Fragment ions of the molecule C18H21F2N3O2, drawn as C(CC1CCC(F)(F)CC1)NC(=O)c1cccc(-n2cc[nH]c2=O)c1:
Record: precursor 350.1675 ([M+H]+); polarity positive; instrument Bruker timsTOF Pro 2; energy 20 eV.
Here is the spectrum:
124.1125 <14>, 187.0513 <80>, 330.1611 <100>, 350.1668 <3>
Collision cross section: 187.2
